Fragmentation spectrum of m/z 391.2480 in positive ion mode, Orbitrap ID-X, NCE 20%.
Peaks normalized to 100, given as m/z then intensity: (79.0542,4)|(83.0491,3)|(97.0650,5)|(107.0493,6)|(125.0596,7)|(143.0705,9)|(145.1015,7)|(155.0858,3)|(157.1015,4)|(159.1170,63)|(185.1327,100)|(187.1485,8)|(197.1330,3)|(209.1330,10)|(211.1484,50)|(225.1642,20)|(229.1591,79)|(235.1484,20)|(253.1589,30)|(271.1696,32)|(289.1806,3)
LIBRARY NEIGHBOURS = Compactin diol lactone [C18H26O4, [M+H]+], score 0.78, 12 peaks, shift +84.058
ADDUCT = [M+H-H2O]+
FORMULA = C23H36O6
FRAGMENTS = 229.1591 C16H21O+, 185.1327 C14H17+, 159.1170 C12H15+
CLASS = Hydroxy acids and derivatives / Medium-chain hydroxy acids and derivatives
SMILES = CCC(C)C(=O)OC1CCC=C2C=CC(C)C(CCC(O)CC(O)CC(=O)O)C21
NAME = Mevinic acid
MAIN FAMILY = Trichocomaceae
